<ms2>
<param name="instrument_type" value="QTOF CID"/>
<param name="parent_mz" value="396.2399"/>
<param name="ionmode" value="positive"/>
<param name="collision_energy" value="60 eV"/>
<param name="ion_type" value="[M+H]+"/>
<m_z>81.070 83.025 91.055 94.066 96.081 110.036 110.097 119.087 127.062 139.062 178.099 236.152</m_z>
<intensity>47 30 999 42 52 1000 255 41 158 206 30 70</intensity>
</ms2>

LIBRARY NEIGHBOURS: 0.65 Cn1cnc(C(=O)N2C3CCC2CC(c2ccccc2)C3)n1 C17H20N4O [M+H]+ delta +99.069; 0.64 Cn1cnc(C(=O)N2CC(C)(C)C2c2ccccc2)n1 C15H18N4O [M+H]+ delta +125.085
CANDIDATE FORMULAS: C19H38FNO2S2 (-0.4 ppm), C14H31ClFN9O (+0.5 ppm), C22H29N5O2 (+1.3 ppm), C19H33ClF3N3 (+2.8 ppm), C16H34ClN5O4 (+6.8 ppm); 35 CHNOPSFCl formulas within 10 ppm
FORMULA: C22H29N5O2
DIAGNOSTIC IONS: 91.055 = benzyl/tropylium
SMILES: CCC(CC(=O)N1CCC2(CCN(C(=O)c3ncn(C)n3)C2)C1)c1ccccc1
